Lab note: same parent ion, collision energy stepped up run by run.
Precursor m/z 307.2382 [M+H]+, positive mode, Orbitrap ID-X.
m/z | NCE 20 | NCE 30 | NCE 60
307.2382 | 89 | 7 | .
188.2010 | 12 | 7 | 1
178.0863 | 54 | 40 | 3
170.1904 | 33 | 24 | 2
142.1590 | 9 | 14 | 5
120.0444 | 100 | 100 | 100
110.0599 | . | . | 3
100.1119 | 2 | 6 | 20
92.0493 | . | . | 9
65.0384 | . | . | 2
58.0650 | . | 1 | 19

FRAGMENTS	188.2010 C11H26NO+, 178.0863 C10H12NO2+, 170.1904 C11H24N+, 142.1590 C9H20N+, 120.0444 C7H6NO+, 100.1119 C6H14N+
FORMULA	C18H30N2O2
CLASS	Benzoic acids and derivatives
SMILES	CCCCN(CCCC)CCCOC(=O)c1ccc(N)cc1
NAME	butacaine
